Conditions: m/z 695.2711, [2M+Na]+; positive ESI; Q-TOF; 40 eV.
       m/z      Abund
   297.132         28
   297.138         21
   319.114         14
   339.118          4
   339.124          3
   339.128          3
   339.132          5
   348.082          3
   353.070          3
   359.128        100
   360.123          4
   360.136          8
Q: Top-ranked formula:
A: C16H18F2N4O2
Q: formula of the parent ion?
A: C32H36F4N8NaO4+
Q: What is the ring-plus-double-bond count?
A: 9
Q: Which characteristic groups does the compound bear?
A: urea; benzene ring; pyrazole
Q: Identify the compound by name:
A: N-[5-(difluoromethyl)-1-phenyl-1H-pyrazol-4-yl]-3-ethoxyazetidine-1-carboxamide
Q: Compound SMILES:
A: CCOC1CN(C(=O)Nc2cnn(-c3ccccc3)c2C(F)F)C1
